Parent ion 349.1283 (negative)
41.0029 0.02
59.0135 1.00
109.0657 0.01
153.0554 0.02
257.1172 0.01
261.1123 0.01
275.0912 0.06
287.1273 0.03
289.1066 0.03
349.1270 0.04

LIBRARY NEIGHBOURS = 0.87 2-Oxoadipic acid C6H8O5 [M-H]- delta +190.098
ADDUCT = [M-H]-
NEUTRAL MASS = 350.1366
FORMULA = C18H22O7
FRAGMENTS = 287.1273 C17H19O4-, 275.0912 C15H15O5-, 59.0135 C2H3O2-
DIAGNOSTIC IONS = 59.0135 = acetate or sugar cross-ring ion
CLASS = Organoheterocyclic compounds > Benzopyrans > 1-benzopyrans
SMILES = COc1cc(OC)c2c(=O)cc(CC(O)CCCCC(=O)O)oc2c1
INSTRUMENT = Orbitrap ID-X
COLLISION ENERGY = 30% (normalized)
